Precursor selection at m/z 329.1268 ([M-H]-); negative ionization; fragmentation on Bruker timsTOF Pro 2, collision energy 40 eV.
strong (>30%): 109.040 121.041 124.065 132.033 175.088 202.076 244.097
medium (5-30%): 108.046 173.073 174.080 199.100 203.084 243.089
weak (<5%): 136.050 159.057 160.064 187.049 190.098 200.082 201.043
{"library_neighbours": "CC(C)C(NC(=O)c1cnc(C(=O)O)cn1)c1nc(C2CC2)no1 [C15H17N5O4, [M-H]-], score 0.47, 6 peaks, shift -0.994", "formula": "C16H18N4O4", "precursor_ion": "C16H17N4O4-", "smiles": "c1(C(=O)O)ccc(C(=O)NC(c2nc(C3CC3)no2)C(C)C)nc1"}
